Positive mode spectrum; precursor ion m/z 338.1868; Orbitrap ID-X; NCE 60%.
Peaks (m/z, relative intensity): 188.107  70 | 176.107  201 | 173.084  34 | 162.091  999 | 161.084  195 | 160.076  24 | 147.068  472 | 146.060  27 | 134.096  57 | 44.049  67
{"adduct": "[M+H]+", "formula": "C20H23N3O2", "smiles": "CN1CCC2(C)c3cc(OC(=O)Nc4ccccc4)ccc3N(C)C12", "name": "Phenserine"}
